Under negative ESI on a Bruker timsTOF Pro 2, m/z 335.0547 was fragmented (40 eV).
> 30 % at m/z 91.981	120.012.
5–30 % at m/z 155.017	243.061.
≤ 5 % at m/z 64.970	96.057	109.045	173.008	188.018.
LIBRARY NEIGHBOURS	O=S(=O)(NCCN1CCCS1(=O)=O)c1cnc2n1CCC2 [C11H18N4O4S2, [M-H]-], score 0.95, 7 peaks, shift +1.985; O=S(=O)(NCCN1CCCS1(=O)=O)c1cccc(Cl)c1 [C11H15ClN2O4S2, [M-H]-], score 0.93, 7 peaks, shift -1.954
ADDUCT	[M-H]-
FORMULA	C12H17FN2O4S2
SMILES	Cc1cccc(F)c1S(=O)(=O)NCCN1CCCS1(=O)=O
